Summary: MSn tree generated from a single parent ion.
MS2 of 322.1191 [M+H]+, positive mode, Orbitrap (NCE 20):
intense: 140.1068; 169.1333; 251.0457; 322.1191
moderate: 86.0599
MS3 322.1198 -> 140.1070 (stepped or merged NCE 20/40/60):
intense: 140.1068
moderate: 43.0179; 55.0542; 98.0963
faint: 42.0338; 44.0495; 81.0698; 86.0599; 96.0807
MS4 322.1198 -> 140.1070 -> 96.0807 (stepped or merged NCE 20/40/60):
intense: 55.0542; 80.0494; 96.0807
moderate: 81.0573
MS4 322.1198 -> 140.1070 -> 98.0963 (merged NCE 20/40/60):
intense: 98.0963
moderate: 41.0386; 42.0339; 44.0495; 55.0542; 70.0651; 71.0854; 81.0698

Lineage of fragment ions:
C13H19F3N3OS+ -(C5H5F3N2S)-> C8H14NO+ -(C2H4O)-> C6H10N+
C13H19F3N3OS+ -(C5H5F3N2S)-> C8H14NO+ -(C2H2O)-> C6H12N+
Deduce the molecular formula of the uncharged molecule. C13H18F3N3OS. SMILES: CC(=O)N1CCN(Cc2ncc(C(F)(F)F)s2)C(C)(C)C1.
